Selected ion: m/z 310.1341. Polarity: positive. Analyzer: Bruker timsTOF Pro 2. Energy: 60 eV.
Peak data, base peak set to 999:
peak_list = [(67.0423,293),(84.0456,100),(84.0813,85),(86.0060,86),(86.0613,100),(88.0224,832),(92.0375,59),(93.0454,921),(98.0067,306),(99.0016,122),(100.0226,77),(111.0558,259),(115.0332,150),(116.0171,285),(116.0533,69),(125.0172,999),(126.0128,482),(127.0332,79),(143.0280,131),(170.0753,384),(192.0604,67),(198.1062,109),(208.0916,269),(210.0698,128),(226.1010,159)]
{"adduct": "[M+H]+", "formula": "C13H19N5O2S", "smiles": "Cc1noc(C2CC(O)CN2c2nc(C(C)(C)C)ns2)n1"}
